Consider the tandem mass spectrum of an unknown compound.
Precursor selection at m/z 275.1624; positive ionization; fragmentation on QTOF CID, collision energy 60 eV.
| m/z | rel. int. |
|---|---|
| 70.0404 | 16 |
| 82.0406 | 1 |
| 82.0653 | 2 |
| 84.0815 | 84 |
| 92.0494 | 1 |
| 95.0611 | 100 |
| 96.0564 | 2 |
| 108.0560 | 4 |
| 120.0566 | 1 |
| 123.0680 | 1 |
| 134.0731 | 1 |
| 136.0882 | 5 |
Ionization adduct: [M+H]+
Monoisotopic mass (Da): 274.1542
What's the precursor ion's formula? C13H19N6O+
MS2 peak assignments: 136.0882 C7H10N3+, 108.0560 C5H6N3+, 95.0611 C5H7N2+, 84.0815 C5H10N+, 70.0404 C2H4N3+
The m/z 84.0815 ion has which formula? C5H10N+
Single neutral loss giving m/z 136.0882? C6H9N3O
What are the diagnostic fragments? 84.0815 = tetrahydropyridinium (piperidine type)
Assigned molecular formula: C13H18N6O
What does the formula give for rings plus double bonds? 8
Present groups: amide; piperidine; pyrazole
Write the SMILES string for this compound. Cn1cc(CC(=O)N2CCCCC2c2nc[nH]n2)cn1
